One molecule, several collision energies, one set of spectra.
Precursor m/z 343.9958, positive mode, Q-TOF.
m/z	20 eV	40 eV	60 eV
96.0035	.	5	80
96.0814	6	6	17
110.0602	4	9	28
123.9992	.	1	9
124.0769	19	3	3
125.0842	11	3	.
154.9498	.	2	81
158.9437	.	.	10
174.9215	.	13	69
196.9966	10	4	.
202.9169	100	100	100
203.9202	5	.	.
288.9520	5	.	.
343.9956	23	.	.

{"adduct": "[M+H]+", "fragments": "202.9169 C6H4BrOS+; 174.9215 C5H4BrS+; 154.9498 C6H4Br+; 125.0842 C7H11NO+; 124.0769 C7H10NO+; 110.0602 C6H8NO+; 96.0814 C6H10N+; 96.0035 C5H4S+", "formula": "C13H14BrNO3S", "smiles": "C(C#C)NC(=O)C(C)(C)S(=O)(=O)c1ccc(Br)cc1"}
